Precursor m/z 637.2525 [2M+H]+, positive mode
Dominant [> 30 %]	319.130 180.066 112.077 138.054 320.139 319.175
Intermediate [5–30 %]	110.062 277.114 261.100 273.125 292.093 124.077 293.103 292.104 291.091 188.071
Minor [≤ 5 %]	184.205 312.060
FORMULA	C16H18N2O5
PRECURSOR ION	C32H37N4O10+
FRAGMENTS	319.130 C16H19N2O5+, 273.125 C15H17N2O3+, 180.066 C9H10NO3+, 138.054 C7H8NO2+, 112.077 C6H10NO+
GROUPS	carboxylic acid; amide; benzene ring
SMILES	Cc1cc(OCC(=O)O)ccc1NC(=O)Cc1c(C)noc1C
NAME	2-{4-[2-(3,5-dimethyl-1,2-oxazol-4-yl)acetamido]-3-methylphenoxy}acetic acid
INSTRUMENT	Bruker timsTOF Pro 2
COLLISION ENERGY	60 eV
CCS	236.5
